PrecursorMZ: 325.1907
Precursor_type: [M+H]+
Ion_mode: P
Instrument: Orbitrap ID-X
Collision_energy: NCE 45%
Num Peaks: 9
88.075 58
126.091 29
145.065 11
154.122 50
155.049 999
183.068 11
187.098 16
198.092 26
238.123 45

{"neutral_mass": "324.1838", "precursor_ion": "C20H25N2O2+", "fragments": "238.123 C16H16NO+; 155.049 C11H7O+; 154.122 C9H16NO+; 88.075 C4H10NO+", "formula": "C20H24N2O2", "rdbe": "10", "groups": "amide; tertiary amine; benzene ring; morpholine", "smiles": "O=C(NCC1(N2CCOCC2)CCC1)c1cccc2ccccc12"}
